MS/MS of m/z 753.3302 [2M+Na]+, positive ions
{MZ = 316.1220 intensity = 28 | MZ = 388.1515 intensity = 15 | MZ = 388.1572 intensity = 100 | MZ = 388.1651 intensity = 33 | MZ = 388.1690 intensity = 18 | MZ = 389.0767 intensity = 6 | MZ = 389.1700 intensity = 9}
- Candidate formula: C19H22F3N3O
- Instrument: Bruker timsTOF Pro 2
- CE: 40 eV
- CCS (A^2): 266.8
